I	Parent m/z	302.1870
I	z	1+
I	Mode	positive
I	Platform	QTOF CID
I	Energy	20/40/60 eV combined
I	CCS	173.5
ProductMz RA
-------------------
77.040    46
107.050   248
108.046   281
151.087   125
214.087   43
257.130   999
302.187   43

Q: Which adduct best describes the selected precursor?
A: [M+H]+
Q: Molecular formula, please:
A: C17H23N3O2
Q: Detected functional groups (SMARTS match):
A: amide; phenol; tertiary amine; benzene ring
Q: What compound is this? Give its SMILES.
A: CN(C)CCN(Cc1cccc(O)c1)C(=O)c1ccn(C)c1
